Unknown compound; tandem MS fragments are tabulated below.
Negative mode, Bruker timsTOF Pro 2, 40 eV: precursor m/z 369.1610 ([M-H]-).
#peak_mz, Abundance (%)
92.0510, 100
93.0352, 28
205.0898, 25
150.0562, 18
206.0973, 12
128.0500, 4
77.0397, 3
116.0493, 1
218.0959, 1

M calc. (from [M-H]-): 369.1610 + 1.0073 = 370.1683 Da
Accurate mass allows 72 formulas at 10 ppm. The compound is C24H22N2O2 (+0.4 ppm, 15 rings plus double bonds).
What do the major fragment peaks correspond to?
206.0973 C15H12N-, loss of C9H9NO2
205.0898 C15H11N-, loss of C9H10NO2
150.0562 C8H8NO2-, loss of C16H13N
128.0500 C9H6N-, loss of C15H15NO2
93.0352 C6H5O-, loss of C18H16N2O
Rough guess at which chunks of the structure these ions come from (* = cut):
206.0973 *C(c1ccccc1)c1c[nH]c2ccccc12
205.0898 *C(c1ccccc1)c1c[nH]c2ccccc12
150.0562 *NC(=O)COc1ccccc1
128.0500 *C(*)c1c[nH]c2ccccc12
Conclusion: N-[2-(1H-indol-3-yl)-2-phenylethyl]-2-phenoxyacetamide, C24H22N2O2, O=C(COc1ccccc1)NCC(c1ccccc1)c1c[nH]c2ccccc12.
